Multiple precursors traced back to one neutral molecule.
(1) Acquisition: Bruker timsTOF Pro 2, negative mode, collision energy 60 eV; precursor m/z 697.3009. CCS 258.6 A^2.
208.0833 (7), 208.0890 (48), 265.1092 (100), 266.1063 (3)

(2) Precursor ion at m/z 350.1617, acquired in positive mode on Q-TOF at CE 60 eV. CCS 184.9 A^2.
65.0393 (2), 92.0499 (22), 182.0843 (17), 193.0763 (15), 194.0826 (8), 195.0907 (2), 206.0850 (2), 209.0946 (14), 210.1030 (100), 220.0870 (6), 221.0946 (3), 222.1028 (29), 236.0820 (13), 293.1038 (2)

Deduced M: 349.1541 from 697.3009 as [2M-H]-, 349.1544 from 350.1617 as [M+H]+.
- Proposed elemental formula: C19H19N5O2
- Fragment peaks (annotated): from the [2M-H]- precursor, 265.1092 C15H13N4O-; 208.0890 C13H10N3-
- Proposed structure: O=C(CNC(=O)NC1CC1)Nc1cccc(-c2nc3ccccc3[nH]2)c1
